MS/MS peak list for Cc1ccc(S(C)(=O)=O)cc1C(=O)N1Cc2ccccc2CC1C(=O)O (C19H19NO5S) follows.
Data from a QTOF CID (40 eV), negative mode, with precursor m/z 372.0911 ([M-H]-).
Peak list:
78.9858 [58.4] CH3O2S-,
106.0423 [10.0],
130.0659 [11.7] C9H8N-,
154.0097 [11.7] C7H6O2S-,
158.0613 [18.7] C10H8NO-,
169.0326 [100.0] C8H9O2S-,
233.0846 [9.2],
278.0638 [18.4],
293.0514 [23.6],
310.0539 [10.5] C17H12NO3S-,
312.0696 [11.2] C17H14NO3S-,
328.1001 [11.5] C18H18NO3S-
